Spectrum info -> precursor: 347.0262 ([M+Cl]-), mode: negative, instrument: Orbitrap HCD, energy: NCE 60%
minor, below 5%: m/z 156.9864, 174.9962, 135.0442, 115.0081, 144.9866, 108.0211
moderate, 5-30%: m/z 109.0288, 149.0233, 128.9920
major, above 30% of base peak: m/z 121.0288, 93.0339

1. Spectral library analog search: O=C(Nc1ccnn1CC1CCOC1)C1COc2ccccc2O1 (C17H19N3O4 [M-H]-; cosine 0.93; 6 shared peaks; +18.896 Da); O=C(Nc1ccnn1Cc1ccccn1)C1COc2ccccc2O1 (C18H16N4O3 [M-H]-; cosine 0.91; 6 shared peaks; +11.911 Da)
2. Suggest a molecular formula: C16H12N2O3S
3. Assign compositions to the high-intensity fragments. 109.0288 C6H5O2-, 93.0339 C6H5O-
4. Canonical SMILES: O=C(Nc1ccc2ncsc2c1)C1COc2ccccc2O1
